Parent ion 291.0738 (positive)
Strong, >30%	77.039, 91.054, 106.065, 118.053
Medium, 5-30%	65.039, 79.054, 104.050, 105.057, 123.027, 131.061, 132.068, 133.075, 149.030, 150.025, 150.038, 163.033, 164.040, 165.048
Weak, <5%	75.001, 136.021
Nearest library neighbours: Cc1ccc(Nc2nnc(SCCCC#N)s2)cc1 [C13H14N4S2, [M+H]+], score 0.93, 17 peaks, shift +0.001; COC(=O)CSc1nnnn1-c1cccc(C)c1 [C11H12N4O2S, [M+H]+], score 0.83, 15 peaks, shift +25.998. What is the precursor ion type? [M+H]+. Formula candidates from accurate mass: C13H14N4S2 (+1.8 ppm), C11H21Cl2FOS (-3.1 ppm), C15H12F2N2S (-8.3 ppm), C7H10F4N4O4 (+9.3 ppm); 56 CHNOPSFCl formulas within 10 ppm. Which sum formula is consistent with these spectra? C13H14N4S2. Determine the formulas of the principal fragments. 106.065 C7H8N+; 104.050 C7H6N+; 91.054 C7H7+; 79.054 C6H7+; 77.039 C6H5+. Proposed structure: Cc1cccc(Nc2nnc(SCCCC#N)s2)c1. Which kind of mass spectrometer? Bruker timsTOF Pro 2. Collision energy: 60 eV. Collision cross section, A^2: 165.8.
